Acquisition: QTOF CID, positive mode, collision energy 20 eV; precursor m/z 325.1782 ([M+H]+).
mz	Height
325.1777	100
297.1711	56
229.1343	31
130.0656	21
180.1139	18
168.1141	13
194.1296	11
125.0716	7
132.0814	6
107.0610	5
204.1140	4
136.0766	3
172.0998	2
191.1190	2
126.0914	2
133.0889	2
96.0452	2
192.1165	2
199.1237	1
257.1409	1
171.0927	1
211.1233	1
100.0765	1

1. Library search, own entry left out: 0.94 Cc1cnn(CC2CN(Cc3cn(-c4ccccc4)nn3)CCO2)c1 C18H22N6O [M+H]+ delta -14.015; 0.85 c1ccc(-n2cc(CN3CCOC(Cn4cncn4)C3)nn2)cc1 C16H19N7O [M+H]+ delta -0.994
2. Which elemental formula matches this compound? C17H20N6O
3. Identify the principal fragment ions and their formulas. 180.1139 C9H14N3O+; 168.1141 C8H14N3O+; 125.0716 C6H9N2O+
4. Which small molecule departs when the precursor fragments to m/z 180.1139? C8H7N3
5. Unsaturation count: 11
6. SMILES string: c1ccc(-n2cc(CN3CCOC(Cn4cccn4)C3)nn2)cc1
